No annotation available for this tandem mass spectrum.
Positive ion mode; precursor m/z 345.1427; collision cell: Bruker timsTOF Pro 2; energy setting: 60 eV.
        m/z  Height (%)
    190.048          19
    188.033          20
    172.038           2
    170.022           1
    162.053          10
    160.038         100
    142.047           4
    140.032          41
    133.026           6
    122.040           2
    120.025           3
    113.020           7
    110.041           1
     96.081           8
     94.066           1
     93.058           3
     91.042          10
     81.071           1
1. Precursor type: [M+H]+
2. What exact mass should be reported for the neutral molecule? 344.1348
3. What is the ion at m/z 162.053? C7H7F3N+
4. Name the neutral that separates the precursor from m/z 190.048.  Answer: C8H13NO2
5. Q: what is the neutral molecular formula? C16H19F3N2O3
6. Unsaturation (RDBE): 7
7. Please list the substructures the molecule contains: carboxylic acid; amide; pyridine; trifluoromethyl
8. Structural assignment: Cc1ncc(C(F)(F)F)cc1C(=O)N1CCCC(CC(=O)O)CC1
